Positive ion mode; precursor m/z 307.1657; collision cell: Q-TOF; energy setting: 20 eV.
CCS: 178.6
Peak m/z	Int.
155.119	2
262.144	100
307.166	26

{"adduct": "[M+H]+", "formula": "C16H22N2O4", "fragments": "262.144 C15H20NO3+", "smiles": "N1(CCOc2ccc(C(=O)OC)cc2)CCCCC1C(N)=O", "name": "methyl 4-[2-(2-carbamoylpiperidin-1-yl)ethoxy]benzoate"}
